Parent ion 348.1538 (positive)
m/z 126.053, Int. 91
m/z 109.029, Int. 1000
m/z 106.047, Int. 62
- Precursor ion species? [M+H]+
- What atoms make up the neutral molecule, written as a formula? C15H20F3N3O3
- SMILES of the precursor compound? Cc1occc1C(=O)NCC(=O)N1CCN(CC(F)(F)F)C(C)C1
- Which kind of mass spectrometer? Bruker timsTOF Pro 2
- CE: 60 eV
- CCS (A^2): 178.0
